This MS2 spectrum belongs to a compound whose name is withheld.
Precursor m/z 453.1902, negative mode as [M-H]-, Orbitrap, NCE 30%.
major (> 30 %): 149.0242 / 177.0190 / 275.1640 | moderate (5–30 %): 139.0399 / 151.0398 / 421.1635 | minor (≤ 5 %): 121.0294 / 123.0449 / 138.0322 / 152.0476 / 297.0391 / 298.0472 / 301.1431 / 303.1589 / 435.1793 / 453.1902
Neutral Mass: 454.1992
Precursor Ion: C26H29O7-
Fragments: 275.1640 C17H23O3-; 177.0190 C9H5O4-; 149.0242 C8H5O3-
Formula: C26H30O7
Rdbe: 12
Class: Flavans
Np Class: Shikimates and Phenylpropanoids > Flavonoids > Dihydroflavonols
Groups: ketone, phenol, alcohol, methoxy, benzene ring, prenyl
Smiles: C=C(C)C(CC=C(C)C)Cc1c(O)cc(OC)c2c1OC(c1ccc(O)cc1O)C(O)C2=O
Name: Kushenol I
